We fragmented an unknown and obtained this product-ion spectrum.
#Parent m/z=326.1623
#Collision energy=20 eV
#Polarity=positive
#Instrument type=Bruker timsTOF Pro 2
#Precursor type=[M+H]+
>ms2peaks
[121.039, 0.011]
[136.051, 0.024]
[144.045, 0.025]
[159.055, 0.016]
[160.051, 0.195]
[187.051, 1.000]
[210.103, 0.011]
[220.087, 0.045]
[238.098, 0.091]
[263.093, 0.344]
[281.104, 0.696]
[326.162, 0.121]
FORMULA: C17H19N5O2
SMILES: CN(C)C(=O)c1ccccc1NCCn1nc2ccccn2c1=O
